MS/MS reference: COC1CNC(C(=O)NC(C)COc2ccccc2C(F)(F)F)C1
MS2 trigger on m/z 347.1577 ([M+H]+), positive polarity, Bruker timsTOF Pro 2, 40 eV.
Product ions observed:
# > 30 %
68.0498 [C4H6N+], 100.0760 [C5H10NO+], 180.0827
# 5–30 %
160.0761 [C10H10NO+]
# ≤ 5 %
86.0604 [C4H8NO+]
CCS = 176.9
